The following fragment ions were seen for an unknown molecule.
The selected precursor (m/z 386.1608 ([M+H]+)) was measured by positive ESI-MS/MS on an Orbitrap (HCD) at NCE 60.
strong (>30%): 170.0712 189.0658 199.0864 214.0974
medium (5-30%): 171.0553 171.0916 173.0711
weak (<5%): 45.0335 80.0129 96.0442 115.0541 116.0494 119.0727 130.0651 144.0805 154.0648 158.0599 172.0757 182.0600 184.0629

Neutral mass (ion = [M+H]+): 386.1608 - 1.0073 = 385.1535 Da.
Formula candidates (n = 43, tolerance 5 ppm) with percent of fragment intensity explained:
C14H23N7O4S +0.8 ppm, 100%
C22H19N5O2 -0.9 ppm, 100%
C13H21FN9O2P -1.2 ppm, 100%
C14H21ClFN9O -1.7 ppm, 100%
C19H20FN5O3 -3.9 ppm, 100%
Fragment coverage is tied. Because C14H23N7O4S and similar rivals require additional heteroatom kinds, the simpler C22H19N5O2 is chosen (-0.9 ppm; RDBE 16).
Fragments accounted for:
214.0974 C12H12N3O+, loss of C10H8N2O
199.0864 C12H11N2O+, loss of C10H9N3O
173.0711 C10H9N2O+, loss of C12H11N3O
171.0916 C11H11N2+, loss of C11H9N3O2
171.0553 C10H7N2O+, loss of C12H13N3O
170.0712 C10H8N3+, loss of C12H12N2O2
Pretty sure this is O=C(NCCn1nc(-c2ccccc2)ccc1=O)c1cc(-c2ccccc2)n[nH]1 - formula checks out as C22H19N5O2.
Remember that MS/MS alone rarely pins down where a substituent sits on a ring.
